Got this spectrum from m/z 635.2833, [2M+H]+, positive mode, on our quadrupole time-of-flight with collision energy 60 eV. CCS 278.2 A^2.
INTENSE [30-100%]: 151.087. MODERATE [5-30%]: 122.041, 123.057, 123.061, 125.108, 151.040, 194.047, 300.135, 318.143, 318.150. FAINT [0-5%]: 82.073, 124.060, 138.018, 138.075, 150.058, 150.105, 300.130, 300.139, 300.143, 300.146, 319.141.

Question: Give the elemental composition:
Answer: C16H19N3O4
Question: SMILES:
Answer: CCn1nc(C)c(C(=O)Nc2ccc(C(=O)O)c(OC)c2)c1C
